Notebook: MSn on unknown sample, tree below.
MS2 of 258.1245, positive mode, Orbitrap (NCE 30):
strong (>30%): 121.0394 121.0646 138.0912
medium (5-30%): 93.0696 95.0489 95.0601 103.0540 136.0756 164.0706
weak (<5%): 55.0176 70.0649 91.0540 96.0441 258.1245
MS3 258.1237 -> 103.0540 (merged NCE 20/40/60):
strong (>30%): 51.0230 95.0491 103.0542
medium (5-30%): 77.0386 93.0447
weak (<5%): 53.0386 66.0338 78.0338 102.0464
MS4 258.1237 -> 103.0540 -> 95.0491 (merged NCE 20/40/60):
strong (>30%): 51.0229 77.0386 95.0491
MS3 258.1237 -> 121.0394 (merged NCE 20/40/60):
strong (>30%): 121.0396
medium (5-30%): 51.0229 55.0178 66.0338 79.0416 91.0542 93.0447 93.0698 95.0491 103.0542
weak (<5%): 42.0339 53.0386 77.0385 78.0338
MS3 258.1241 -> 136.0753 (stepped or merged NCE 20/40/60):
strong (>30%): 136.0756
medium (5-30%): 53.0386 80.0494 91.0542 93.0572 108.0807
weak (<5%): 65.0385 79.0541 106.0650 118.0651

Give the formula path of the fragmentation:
C14H16N3O2+ -(C6H9N3O2)-> C8H7+
C14H16N3O2+ -(C8H11NO)-> C6H5N2O+
C14H16N3O2+ -(C6H6N2O)-> C8H10NO+
{"adduct": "[M+H]+", "formula": "C14H15N3O2", "smiles": "O=C(Nc1ccncc1)N1CCCC1c1ccco1", "name": "2-(furan-2-yl)-N-(pyridin-4-yl)pyrrolidine-1-carboxamide"}
